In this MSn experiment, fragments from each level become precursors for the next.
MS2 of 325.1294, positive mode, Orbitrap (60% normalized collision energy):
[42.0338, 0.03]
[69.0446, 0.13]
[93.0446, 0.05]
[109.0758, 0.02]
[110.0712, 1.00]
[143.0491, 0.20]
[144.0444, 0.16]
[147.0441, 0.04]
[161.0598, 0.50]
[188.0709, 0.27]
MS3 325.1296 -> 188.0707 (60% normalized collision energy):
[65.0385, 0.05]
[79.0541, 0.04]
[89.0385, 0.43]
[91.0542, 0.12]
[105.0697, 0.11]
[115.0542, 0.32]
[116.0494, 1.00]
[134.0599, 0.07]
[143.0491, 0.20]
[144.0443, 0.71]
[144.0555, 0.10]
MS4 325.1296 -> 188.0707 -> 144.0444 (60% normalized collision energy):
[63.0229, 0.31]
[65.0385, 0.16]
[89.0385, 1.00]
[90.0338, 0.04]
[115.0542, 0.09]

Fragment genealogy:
C17H17N4O3+ -(C6H7N3O)-> C11H10NO2+ -(C2H4O)-> C9H6NO+
{"adduct": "[M+H]+", "formula": "C17H16N4O3", "smiles": "Cc1ccc2c(c1)C(=O)N(C(C)C(=O)Nc1ccnc(C)n1)C2=O"}
